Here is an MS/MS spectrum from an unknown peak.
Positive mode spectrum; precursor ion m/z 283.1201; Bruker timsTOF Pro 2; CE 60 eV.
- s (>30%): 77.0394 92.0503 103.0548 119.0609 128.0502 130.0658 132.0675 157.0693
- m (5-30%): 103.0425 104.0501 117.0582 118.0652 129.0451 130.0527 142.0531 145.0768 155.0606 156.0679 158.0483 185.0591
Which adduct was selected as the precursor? [M+H]+. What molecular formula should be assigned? C15H14N4O2. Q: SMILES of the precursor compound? Cc1cnn(-c2ccccc2)c1NC(=O)Cc1ccon1.
